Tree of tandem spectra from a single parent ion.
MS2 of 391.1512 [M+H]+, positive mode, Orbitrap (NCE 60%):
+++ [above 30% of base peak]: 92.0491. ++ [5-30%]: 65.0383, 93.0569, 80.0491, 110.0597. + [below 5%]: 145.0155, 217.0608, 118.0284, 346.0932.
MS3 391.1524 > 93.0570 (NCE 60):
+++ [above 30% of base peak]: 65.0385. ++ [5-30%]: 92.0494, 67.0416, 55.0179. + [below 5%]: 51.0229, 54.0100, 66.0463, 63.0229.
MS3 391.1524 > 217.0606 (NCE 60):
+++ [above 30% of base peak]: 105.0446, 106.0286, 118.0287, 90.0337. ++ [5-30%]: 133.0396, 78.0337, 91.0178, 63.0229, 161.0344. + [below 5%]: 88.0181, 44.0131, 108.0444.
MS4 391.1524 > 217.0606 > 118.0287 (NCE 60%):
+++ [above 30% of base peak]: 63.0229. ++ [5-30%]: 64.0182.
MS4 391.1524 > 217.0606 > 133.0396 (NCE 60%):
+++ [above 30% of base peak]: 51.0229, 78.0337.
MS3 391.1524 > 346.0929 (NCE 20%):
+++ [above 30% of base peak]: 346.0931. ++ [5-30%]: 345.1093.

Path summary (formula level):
C20H19N6O3+ -(C14H12N5O3)-> C6H7N+
C20H19N6O3+ -(C9H10N4)-> C11H9N2O3+ -(C4H4O2)-> C7H5N2O+
C20H19N6O3+ -(C2H7N)-> C18H12N5O3+
Candidate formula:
C20H18N6O3
Resolved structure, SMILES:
CCn1c(=O)[nH]c2cc(C(=O)Nc3cnn(Cc4cccnc4)c3)ccc2c1=O
